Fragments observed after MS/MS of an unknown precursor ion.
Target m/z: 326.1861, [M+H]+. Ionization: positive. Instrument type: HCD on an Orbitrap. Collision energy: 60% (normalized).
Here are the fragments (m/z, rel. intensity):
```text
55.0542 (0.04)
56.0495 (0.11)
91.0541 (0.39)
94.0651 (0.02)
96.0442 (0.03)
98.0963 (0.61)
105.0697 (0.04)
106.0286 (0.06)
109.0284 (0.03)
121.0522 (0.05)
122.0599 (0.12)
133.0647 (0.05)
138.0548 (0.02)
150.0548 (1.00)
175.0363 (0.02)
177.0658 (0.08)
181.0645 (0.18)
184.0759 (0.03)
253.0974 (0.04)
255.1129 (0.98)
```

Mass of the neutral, [M+H]+ basis: 326.1861 - 1.0073 = 325.1788 Da
Formula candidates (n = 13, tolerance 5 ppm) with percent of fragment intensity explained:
C19H23N3O2 -0.6 ppm, 99%
C11H25ClFN7O -1.5 ppm, 81%
C14H24ClN7 +2.0 ppm, 69%
C16H24FN3O3 -4.1 ppm, 68%
Given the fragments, C19H23N3O2 is the most plausible formula (-0.6 ppm; RDBE 10).
Fragment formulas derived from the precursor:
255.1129 C15H15N2O2+, loss of pyrrolidine (C4H9N)
177.0658 C9H9N2O2+, loss of C10H15N
150.0548 C8H8NO2+, loss of C11H16N2
122.0599 C7H8NO+, loss of C12H16N2O
121.0522 C7H7NO+, loss of C12H17N2O
106.0286 C6H4NO+, loss of C13H20N2O
98.0963 C6H12N+, loss of C13H12N2O2
91.0541 C7H7+, loss of C12H17N3O2; benzyl/tropylium
56.0495 C3H6N+, loss of C16H18N2O2
Substructure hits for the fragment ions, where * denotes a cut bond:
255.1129 *CCn1cc(C(=O)NCc2ccccc2)ccc1=O
177.0658 *CCn1cc(C(=O)NC*)ccc1=O
150.0548 *CCn1cc(C(*)=O)ccc1=O
122.0599 *CCn1cc(*)ccc1=O
Best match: N-BENZYL-6-OXO-1-[2-(PYRROLIDIN-1-YL)ETHYL]-1,6-DIHYDROPYRIDINE-3-CARBOXAMIDE (C19H23N3O2), SMILES O=C(NCc1ccccc1)c1ccc(=O)n(CCN2CCCC2)c1
